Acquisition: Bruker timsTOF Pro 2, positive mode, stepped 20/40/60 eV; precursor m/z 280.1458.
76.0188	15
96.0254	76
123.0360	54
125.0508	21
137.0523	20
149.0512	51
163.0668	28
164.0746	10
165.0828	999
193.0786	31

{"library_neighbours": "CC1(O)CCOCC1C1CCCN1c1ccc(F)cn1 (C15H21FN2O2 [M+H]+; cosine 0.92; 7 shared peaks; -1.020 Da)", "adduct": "[M+H]+", "neutral_mass": "279.1383", "candidate_formulas": "C14H18FN3O2 (+0.8 ppm), C9H19ClFN7 (+3.8 ppm), C12H23FNO3P (-5.1 ppm), C9H21N5O3S (+7.2 ppm), C12H17F4N3 (+9.5 ppm); 14 CHNOPSFCl formulas within 10 ppm", "formula": "C14H18FN3O2", "neutral_losses": "C4H9NO (morpholine) to 193.0786", "smiles": "O=C(C1CCCN1c1cccc(F)n1)N1CCOCC1"}
